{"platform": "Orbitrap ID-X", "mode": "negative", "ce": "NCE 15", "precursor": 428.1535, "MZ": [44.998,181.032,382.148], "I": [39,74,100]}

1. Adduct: [M+HCOO]-
2. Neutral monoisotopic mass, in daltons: 383.1555
3. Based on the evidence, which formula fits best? C22H25NO3S
4. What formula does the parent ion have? C23H26NO5S-
5. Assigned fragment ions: 382.148 C22H24NO3S-; 181.032 C9H9O2S-
6. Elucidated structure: Cc1cccc(C2(NC(=O)C3CCS(=O)(=O)c4ccccc43)CCCC2)c1
